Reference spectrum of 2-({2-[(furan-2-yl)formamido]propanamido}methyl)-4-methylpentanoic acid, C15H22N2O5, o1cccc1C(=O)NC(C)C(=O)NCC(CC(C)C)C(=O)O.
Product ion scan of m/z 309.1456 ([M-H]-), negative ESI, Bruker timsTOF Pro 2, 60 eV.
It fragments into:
67.0212	12
79.0194	8
85.0412	9
98.0133	4
108.0479	6
113.0358	100
136.0403	4
